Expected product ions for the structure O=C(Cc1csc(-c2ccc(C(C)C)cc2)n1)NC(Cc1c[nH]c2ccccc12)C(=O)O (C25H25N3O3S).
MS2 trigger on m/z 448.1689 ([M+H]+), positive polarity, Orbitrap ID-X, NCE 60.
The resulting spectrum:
70.995:30 118.065:5 130.065:6 132.081:10 146.060:15 146.096:20 159.092:17 170.060:6 174.037:5 188.071:6 216.084:100 244.079:13
